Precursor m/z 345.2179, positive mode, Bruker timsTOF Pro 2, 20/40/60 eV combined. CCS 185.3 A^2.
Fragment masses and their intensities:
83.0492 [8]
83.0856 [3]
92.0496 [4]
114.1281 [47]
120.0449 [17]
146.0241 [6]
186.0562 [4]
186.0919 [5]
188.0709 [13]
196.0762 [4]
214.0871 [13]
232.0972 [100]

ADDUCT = [M+H]+
FORMULA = C20H28N2O3
RDBE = 8
GROUPS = amide, benzene ring
SMILES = CN(C(=O)c1ccccc1NC(=O)C1CCOCC1)C1CCCCC1
